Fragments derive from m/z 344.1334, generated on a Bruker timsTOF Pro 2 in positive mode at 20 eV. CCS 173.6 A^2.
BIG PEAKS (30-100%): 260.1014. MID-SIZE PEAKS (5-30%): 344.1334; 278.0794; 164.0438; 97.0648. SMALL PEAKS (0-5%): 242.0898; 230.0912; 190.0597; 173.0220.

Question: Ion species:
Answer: [M+H]+
Question: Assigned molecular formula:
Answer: C14H16F3N5O2
Question: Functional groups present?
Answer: pyrimidine, trifluoromethyl
Question: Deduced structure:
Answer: Cc1noc(C(Nc2nccc(C(F)(F)F)n2)C2CCOCC2)n1
